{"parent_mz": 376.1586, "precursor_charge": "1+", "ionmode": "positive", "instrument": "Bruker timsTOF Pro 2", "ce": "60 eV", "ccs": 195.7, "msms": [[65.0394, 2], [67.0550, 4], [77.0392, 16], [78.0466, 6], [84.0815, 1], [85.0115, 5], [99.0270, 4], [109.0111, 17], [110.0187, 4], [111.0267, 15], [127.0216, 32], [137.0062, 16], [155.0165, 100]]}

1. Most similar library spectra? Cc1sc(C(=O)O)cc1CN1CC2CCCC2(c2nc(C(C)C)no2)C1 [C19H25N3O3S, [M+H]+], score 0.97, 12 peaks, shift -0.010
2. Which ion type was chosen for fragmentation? [M+H]+
3. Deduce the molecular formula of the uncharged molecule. C20H25NO4S
4. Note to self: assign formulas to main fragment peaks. 155.0165 C7H7O2S+, 127.0216 C6H7OS+, 109.0111 C6H5S+
5. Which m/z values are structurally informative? 77.0392 = phenyl
6. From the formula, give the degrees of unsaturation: 9
7. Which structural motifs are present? carboxylic acid; tertiary amine; benzene ring; morpholine; thiophene
8. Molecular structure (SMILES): Cc1sc(C(=O)O)cc1CN1CC(COc2ccccc2)OC(C)(C)C1
